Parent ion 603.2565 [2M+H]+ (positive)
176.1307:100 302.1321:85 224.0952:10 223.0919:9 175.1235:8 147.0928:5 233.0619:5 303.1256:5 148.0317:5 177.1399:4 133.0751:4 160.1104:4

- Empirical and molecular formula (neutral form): C16H19N3OS
- SMILES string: Cc1nc(C(=O)N2CCCCCC2c2ccncc2)cs1
- Compound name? 1-(2-methyl-1,3-thiazole-4-carbonyl)-2-(pyridin-4-yl)azepane
- MS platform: Bruker timsTOF Pro 2
- CE: 60 eV
- Collision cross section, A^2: 249.7
